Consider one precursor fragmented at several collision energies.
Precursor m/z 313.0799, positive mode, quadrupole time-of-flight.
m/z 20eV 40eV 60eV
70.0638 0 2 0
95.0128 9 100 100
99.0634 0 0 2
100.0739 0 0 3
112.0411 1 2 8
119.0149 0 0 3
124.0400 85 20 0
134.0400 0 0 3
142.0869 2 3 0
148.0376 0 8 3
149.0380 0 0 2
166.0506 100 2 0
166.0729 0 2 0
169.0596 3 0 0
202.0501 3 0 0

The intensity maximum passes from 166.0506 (C8H8NO3+) at low energy to 95.0128 (C5H3O2+) at high energy.
Adduct	[M+H]+
Fragments	166.0506 C8H8NO3+, 95.0128 C5H3O2+
Formula	C14H11F3N2O3
Smiles	O=C(CCNC(=O)c1ccco1)Nc1ccc(F)c(F)c1F
